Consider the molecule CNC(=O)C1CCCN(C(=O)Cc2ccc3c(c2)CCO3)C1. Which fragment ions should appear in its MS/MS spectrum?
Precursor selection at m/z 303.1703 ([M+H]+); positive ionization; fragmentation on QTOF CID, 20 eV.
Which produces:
84.0816;2 <C5H10N+> | 112.0767;8 <C6H10NO+> | 125.1086;3 <C7H13N2+> | 133.0659;15 <C9H9O+> | 143.1190;66 <C7H15N2O+> | 244.1340;5 <C15H18NO2+> | 272.1290;22 <C16H18NO3+> | 285.1606;9 <C17H21N2O2+> | 303.1703;100 <C17H23N2O3+>
